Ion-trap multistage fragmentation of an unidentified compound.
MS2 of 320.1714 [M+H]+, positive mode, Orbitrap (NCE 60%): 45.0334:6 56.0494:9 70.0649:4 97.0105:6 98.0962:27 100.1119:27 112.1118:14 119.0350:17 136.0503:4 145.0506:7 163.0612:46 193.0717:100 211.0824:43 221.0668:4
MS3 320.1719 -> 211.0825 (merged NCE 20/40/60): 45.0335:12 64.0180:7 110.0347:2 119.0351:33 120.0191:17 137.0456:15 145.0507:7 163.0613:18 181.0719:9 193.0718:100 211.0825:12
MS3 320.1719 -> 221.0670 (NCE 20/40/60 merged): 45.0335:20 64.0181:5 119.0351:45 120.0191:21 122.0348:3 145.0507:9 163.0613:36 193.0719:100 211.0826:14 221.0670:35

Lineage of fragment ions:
C15H22N5O3+ -(C6H13N)-> C9H9N4O3+
{"formula": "C15H21N5O3", "smiles": "CC1CCN(C(=O)Cn2cnc3c(cnn3CCO)c2=O)CC1"}
